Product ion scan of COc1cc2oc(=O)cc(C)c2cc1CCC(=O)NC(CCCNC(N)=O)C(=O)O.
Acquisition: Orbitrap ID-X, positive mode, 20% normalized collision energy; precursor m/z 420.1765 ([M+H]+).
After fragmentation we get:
large [>30%] | 203.070 [C12H11O3+], 245.081 [C14H13O4+], 403.150 [C20H23N2O7+]
medium [5-30%] | 115.087 [C5H11N2O+], 159.076 [C6H11N2O3+], 176.103 [C6H14N3O3+], 359.159 [C19H23N2O5+]
small [<5%] | 70.065 [C4H8N+]
